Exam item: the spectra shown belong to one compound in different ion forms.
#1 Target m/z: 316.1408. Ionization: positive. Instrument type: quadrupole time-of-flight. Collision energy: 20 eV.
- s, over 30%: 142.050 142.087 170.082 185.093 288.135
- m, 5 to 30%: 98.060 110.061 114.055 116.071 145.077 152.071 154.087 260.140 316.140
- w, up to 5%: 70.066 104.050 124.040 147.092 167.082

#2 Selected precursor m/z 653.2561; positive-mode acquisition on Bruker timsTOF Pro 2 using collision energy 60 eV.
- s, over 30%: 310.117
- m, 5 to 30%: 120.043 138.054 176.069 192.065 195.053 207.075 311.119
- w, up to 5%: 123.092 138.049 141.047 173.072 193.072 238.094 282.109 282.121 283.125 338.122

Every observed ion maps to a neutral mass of 315.1335 from 316.1408 as [M+H]+, 315.1334 from 653.2561 as [2M+Na]+.
formula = C15H17N5O3
fragments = from the [M+H]+ precursor, 170.082 C8H12NO3+; 152.071 C8H10NO2+; 142.087 C7H12NO2+; 142.050 C6H8NO3+; 114.055 C5H8NO2+
smiles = CC(C(=O)N1CCC(C(=O)O)C1)n1nnc(-c2ccccc2)n1
